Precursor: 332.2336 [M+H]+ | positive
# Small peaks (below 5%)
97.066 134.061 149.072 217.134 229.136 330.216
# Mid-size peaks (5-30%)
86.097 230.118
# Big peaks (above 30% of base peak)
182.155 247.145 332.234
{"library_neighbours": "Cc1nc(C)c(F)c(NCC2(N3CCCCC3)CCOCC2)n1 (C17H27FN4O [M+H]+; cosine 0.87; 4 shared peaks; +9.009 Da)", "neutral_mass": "331.2260", "formula": "C19H29N3O2", "neutral_losses": "C5H11N (piperidine) to 247.145", "smiles": "NC(=O)c1cccc(CNCC2(N3CCCCC3)CCOCC2)c1", "instrument": "Bruker timsTOF Pro 2", "collision_energy": "20 eV", "ccs": "175.8"}
